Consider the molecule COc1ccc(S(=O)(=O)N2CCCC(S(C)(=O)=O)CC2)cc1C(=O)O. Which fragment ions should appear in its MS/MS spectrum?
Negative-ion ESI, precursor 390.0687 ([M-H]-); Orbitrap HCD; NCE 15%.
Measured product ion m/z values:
BEGIN PEAKS
63.9620/4% "O2S-"
78.9854/74% "CH3O2S-"
147.0479/14% "C6H11O2S-"
171.0115/25% "C7H7O3S-"
346.0781/100% "C14H20NO5S2-"
390.0685/22% "C15H20NO7S2-"
END PEAKS
